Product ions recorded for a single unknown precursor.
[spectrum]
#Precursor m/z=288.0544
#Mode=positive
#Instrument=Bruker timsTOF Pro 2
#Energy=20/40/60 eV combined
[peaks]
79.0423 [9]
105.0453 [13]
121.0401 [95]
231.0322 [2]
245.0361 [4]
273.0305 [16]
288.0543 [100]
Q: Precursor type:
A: [M+H]+
Q: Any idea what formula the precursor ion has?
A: C14H11ClN3O2+
Q: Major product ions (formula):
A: 273.0305 C13H8ClN3O2+, 79.0423 C5H5N+
Q: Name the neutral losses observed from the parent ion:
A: CH3 (a methyl radical) to 273.0305
Q: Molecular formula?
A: C14H10ClN3O2
Q: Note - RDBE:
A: 11
Q: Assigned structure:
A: c1cc(OC)c(-c2nc(-c3ccncc3)no2)cc1Cl
